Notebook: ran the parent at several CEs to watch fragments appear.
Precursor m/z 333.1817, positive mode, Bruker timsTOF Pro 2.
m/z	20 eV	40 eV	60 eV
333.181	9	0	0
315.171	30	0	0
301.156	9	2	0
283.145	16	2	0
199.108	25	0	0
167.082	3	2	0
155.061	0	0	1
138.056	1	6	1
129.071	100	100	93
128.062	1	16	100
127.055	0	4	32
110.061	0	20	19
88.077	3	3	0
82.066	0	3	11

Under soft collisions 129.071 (C10H9+) leads; under hard collisions 128.062 (C10H8+) leads.
Name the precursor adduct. [M+H]+. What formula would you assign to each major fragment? 315.171 C18H23N2O3+, 283.145 C17H19N2O2+, 199.108 C9H15N2O3+, 129.071 C10H9+, 128.062 C10H8+, 127.055 C10H7+, 110.061 C6H8NO+, 82.066 C5H8N+. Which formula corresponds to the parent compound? C18H24N2O4. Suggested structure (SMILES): COCCN1CC(C(=O)NCC2(O)Cc3ccccc3C2)CC1=O.
